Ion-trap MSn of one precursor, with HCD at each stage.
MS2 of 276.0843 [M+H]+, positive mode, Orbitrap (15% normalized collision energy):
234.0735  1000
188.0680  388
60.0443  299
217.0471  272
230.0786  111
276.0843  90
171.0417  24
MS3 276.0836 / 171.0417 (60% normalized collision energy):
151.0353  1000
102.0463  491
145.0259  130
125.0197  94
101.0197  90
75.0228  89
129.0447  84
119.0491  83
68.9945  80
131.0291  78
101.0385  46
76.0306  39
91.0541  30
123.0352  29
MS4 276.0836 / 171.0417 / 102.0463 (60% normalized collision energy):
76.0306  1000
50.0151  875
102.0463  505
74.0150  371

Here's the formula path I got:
C12H13F3NO3+, minus C3H7NO3 gives C9H6F3+, minus CF3 gives C8H6+
1. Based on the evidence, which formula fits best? C12H12F3NO3
2. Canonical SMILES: CC(=O)NC(C)(C(=O)O)c1cccc(C(F)(F)F)c1
